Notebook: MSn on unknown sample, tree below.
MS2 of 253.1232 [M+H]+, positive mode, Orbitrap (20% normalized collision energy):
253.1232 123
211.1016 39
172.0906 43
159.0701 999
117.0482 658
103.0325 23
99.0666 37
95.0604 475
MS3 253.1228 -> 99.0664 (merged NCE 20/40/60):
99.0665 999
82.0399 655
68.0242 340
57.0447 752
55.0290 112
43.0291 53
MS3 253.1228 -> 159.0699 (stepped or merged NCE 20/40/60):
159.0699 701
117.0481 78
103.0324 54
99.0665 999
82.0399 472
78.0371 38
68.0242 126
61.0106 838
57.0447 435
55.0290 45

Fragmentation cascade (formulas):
C10H17N6S+ -(C7H10N2S)-> C3H7N4+
C10H17N6S+ -(C5H6N2)-> C5H11N4S+
{"formula": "C10H16N6S", "smiles": "CN=C(NC#N)NCCSCc1nc[nH]c1C", "name": "cimetidine"}
